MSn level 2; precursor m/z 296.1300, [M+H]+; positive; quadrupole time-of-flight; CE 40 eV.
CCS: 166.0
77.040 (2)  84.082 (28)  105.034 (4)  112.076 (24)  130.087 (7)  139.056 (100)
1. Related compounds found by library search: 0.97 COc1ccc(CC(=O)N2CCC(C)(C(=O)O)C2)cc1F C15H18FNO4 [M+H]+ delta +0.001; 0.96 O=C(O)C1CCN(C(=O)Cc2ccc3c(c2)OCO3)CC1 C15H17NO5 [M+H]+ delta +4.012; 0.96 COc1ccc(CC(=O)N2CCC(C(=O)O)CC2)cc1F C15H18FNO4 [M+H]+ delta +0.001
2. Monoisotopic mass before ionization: 295.1220
3. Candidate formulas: C15H18FNO4 (+2.5 ppm), C15H21NO3S (-5.1 ppm), C10H19ClFN5O2 (+5.4 ppm), C9H19FN5O3P (+6.0 ppm); 27 CHNOPSFCl formulas within 10 ppm
4. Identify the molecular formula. C15H18FNO4
5. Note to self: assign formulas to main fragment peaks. 139.056 C8H8FO+; 130.087 C6H12NO2+; 112.076 C6H10NO+; 84.082 C5H10N+
6. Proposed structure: COc1ccc(CC(=O)N2CCCC(C(=O)O)C2)cc1F
